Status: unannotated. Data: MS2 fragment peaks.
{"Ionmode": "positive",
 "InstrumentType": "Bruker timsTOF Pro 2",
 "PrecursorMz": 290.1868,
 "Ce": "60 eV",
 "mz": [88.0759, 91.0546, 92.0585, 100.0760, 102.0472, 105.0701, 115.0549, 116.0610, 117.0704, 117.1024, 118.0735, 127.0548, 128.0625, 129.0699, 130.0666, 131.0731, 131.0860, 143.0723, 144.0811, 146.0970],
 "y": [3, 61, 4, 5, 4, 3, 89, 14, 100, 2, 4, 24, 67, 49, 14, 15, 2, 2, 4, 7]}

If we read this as [M+H]+, the neutral should be 290.1868 - 1.0073 = 289.1795 Da.
Within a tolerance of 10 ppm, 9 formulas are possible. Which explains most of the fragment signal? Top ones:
C16H23N3O2 +1.7 ppm, 96%
C13H24FN3O3 -2.2 ppm, 22%
C9H20FN9O +7.1 ppm, 56%
Scoring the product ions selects C16H23N3O2 (mass error +1.7 ppm, RDBE 7).
The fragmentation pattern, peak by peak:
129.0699 C10H9+, loss of C6H15N3O2
128.0625 C10H8+, loss of C6H16N3O2
117.0704 C9H9+, loss of C7H15N3O2
115.0549 C9H7+, loss of C7H17N3O2
91.0546 C7H7+, loss of C9H17N3O2; benzyl/tropylium
Note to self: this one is NCC1CN(C(=O)Cc2cccc3c2CCNC3)CCO1, C16H23N3O2.
